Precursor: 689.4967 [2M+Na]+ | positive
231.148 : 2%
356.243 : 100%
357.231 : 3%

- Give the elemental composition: C18H31N5O
- Assign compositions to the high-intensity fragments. 356.243 C18H31N5NaO+
- Please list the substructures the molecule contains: amide, tertiary amine, piperidine, pyrrolidine
- Structure, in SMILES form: CC(C)Cn1cnnc1C1CCCN1CC(=O)N1CCCCC1C
- Instrument: Bruker timsTOF Pro 2
- Energy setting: 60 eV
- CCS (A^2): 263.1
